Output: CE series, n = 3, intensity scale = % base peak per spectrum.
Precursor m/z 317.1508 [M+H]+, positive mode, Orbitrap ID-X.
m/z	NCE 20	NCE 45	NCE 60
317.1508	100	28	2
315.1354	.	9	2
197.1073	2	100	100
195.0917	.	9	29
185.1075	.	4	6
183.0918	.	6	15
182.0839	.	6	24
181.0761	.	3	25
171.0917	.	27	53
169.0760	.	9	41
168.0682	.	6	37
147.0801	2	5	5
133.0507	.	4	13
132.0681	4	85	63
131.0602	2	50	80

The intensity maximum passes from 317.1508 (C18H17N6+) at low energy to 197.1073 (C13H13N2+) at high energy.
Formula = C18H16N6
Smiles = N#Cc1ccnc(N2CCC(c3ccc4cccnc4n3)CC2)n1
Name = 2-[4-(1,8-naphthyridin-2-yl)piperidin-1-yl]pyrimidine-4-carbonitrile
